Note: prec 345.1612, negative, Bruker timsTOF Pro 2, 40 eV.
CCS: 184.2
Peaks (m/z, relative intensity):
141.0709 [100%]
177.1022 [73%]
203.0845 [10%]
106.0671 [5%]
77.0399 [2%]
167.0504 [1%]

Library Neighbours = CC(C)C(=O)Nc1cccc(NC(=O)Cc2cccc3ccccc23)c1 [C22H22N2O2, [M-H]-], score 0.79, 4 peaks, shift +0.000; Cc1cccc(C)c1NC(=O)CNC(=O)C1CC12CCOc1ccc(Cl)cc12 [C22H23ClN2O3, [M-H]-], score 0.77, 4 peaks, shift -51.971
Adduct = [M-H]-
Formula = C22H22N2O2
Smiles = c1cccc2cccc(CC(=O)NC(C)C(=O)NCc3ccccc3)c12
